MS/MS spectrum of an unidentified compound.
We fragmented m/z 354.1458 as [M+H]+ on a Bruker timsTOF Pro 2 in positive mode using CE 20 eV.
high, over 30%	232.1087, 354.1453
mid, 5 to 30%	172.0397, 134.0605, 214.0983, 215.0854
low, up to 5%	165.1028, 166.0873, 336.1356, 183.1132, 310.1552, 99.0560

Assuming [M+H]+, what neutral mass results? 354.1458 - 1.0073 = 353.1385 Da.
We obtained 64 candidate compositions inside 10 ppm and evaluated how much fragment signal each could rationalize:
C16H20FN3O5 -0.5 ppm, 99%
C12H19N9O2S +0.8 ppm, 99%
C19H19N3O4 +2.7 ppm, 100%
C14H20ClN7O2 +5.2 ppm, 95%
C13H20N7O3P +5.7 ppm, 95%
Rather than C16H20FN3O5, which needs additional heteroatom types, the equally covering C19H19N3O4 is selected (+2.7 ppm, RDBE 12).
Formulas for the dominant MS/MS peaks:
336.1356 C19H18N3O3+, loss of water (H2O)
232.1087 C12H14N3O2+, loss of C7H6O2
214.0983 C12H12N3O+, loss of C7H8O3
172.0397 C10H6NO2+, loss of C9H14N2O2
166.0873 C9H12NO2+, loss of C10H8N2O2
165.1028 C9H13N2O+, loss of C10H7NO3
134.0605 C8H8NO+, loss of C11H12N2O3
Fragment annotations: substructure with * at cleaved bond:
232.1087 *N1CCNC(=O)C1Cc1nc2ccccc2o1
172.0397 *C(=O)C(*)Cc1nc2ccccc2o1
166.0873 *CCN(*)C(=O)CCc1ccoc1
134.0605 *Cc1nc2ccccc2o1
Our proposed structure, O=C1NCCN(C(=O)CCc2ccoc2)C1Cc1nc2ccccc2o1, matches the formula C19H19N3O4.
No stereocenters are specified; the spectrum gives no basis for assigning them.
